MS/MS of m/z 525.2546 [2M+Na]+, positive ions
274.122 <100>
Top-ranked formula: C14H18FNO2. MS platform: Bruker timsTOF Pro 2. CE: 20 eV. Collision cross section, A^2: 240.3.
